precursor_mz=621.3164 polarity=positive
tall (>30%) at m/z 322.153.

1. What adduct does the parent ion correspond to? [2M+Na]+
2. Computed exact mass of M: 299.1634
3. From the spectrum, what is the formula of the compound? C17H21N3O2
4. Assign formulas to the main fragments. 322.153 C17H21N3NaO2+
5. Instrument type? Bruker timsTOF Pro 2
6. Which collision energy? 20 eV
7. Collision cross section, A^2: 237.1
